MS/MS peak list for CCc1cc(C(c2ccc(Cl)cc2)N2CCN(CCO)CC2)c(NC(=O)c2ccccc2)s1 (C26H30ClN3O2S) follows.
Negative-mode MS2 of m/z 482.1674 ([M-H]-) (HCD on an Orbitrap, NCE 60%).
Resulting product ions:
{"mzs": [123.014, 137.005, 214.041, 221.018, 229.040, 248.029, 353.061], "intensities": [25, 11, 28, 13, 13, 100, 11]}
